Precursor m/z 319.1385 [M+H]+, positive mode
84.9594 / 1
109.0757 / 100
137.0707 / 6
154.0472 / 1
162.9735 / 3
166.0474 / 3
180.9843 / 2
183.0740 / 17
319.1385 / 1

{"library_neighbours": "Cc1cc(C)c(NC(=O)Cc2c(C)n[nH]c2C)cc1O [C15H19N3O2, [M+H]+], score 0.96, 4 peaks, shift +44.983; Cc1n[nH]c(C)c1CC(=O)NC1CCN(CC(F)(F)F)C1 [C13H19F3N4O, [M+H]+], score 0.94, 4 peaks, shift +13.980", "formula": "C13H17F3N4O2", "fragments": "183.0740 C6H10F3N2O+, 166.0474 C6H7F3NO+, 137.0707 C7H9N2O+, 109.0757 C6H9N2+", "smiles": "CC(C(=O)N1CC(C(N)=O)C(C(F)(F)F)C1)c1cnn(C)c1", "name": "rac-(3R,4R)-1-[2-(1-methyl-1H-pyrazol-4-yl)propanoyl]-4-(trifluoromethyl)pyrrolidine-3-carboxamide", "instrument": "Orbitrap ID-X", "collision_energy": "NCE 30%"}
